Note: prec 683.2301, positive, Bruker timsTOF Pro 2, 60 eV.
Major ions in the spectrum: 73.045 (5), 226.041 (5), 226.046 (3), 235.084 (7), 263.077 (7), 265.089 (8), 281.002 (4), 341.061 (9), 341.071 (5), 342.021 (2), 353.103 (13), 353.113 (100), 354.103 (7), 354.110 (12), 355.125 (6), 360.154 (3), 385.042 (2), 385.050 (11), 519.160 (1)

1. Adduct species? [2M+Na]+
2. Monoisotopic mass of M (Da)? 330.1216
3. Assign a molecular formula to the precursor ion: C34H36N4NaO10+
4. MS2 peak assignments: 235.084 C13H12N2NaO+
5. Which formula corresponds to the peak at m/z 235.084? C13H12N2NaO+
6. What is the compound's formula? C17H18N2O5
7. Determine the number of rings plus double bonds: 10
8. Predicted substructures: carboxylic acid; amide; benzene ring; morpholine
9. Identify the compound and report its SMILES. O=C(O)CC1CN(C(=O)Cc2coc(-c3ccccc3)n2)CCO1
